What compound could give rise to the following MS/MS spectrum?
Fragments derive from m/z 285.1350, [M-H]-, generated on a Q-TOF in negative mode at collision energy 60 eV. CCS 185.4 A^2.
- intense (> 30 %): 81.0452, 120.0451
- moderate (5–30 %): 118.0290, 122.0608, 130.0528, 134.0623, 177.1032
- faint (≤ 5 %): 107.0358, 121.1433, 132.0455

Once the [M-H]- adduct is accounted for, M = 285.1350 + 1.0073 = 286.1423 Da.
Mass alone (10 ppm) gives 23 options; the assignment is C15H18N4O2, error -2.4 ppm, RDBE 9.
The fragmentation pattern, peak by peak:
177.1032 C10H13N2O-, loss of C5H4N2O
134.0623 C8H8NO-, loss of C7H9N3O
130.0528 C8H6N2-, loss of C7H11N2O2
122.0608 C7H8NO-, loss of C8H9N3O
120.0451 C7H6NO-, loss of C8H11N3O
118.0290 C7H4NO-, loss of C8H13N3O
81.0452 C4H5N2-, loss of C11H12N2O2
Fragment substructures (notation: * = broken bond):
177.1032 *N1CCN(c2cccc(O)c2)CC1
81.0452 *c1c[nH]c(C)n1
Match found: C15H18N4O2 / Cc1nc(C(=O)N2CCN(c3cccc(O)c3)CC2)c[nH]1
